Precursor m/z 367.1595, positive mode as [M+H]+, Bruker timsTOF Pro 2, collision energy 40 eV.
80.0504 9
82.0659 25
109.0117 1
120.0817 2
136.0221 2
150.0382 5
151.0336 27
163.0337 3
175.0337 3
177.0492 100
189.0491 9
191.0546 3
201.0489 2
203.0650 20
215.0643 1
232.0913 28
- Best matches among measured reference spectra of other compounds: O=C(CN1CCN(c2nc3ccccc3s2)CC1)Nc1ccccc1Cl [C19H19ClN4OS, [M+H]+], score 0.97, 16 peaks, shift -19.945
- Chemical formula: C20H22N4OS
- Write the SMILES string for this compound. Cc1ccccc1NC(=O)CN1CCN(c2nc3ccccc3s2)CC1
